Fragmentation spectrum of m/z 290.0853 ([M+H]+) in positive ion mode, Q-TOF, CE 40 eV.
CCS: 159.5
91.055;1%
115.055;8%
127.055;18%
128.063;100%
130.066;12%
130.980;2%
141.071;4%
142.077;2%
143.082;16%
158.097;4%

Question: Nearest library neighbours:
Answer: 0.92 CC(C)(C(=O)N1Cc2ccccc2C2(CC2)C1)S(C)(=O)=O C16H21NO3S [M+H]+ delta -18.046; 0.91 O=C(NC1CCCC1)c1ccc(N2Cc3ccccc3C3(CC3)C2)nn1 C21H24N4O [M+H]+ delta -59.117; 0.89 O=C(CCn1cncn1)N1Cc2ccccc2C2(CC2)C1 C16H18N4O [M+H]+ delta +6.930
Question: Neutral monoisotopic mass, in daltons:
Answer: 289.0773
Question: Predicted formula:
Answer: C15H15NO3S
Question: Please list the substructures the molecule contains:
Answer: sulfonamide; benzene ring; furan
Question: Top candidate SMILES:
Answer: O=S(=O)(c1ccco1)N1Cc2ccccc2C2(CC2)C1
